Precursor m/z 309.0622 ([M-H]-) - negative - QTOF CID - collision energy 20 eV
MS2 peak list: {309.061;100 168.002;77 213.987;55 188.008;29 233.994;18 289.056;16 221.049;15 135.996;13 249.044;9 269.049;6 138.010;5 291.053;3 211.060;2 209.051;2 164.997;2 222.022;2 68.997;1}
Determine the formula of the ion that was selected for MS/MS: C12H13ClF3N2O2-
Molecular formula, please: C12H14ClF3N2O2
Rings/DBs: 5
Enter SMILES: CN(CCO)C(=O)NC(c1ccc(Cl)cc1)C(F)(F)F
